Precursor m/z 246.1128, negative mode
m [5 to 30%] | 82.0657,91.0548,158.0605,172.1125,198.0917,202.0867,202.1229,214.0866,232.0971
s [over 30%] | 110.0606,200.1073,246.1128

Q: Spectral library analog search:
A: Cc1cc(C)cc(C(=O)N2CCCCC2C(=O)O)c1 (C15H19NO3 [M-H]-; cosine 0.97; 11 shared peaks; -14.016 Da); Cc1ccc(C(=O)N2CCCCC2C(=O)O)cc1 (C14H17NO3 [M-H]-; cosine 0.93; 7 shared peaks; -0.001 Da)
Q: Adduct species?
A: [M-H]-
Q: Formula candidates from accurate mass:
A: C9H18ClN5O (+0.4 ppm), C8H18N5O2P (+1.1 ppm), C9H17F4NO2 (+2.2 ppm), C14H17NO3 (-3.1 ppm); 6 CHNOPSFCl formulas within 5 ppm
Q: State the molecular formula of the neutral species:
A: C14H17NO3
Q: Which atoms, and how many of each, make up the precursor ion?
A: C14H16NO3-
Q: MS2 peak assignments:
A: 214.0866 C13H12NO2-; 202.1229 C13H16NO-; 202.0867 C12H12NO2-; 200.1073 C13H14NO-; 198.0917 C13H12NO-; 110.0606 C6H8NO-; 91.0548 C7H7-; 82.0657 C5H8N-
Q: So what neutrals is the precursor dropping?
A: CO2 (carbon dioxide) to 202.1229; CH2O2 (formic acid (or H2O + CO)) to 200.1073
Q: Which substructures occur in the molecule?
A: carboxylic acid, amide, benzene ring, piperidine
Q: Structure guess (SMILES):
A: Cc1cccc(C(=O)N2CCCCC2C(=O)O)c1
Q: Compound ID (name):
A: 1-(3-METHYLBENZOYL)PIPERIDINE-2-CARBOXYLIC ACID
Q: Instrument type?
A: Orbitrap ID-X
Q: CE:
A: 30% (normalized)
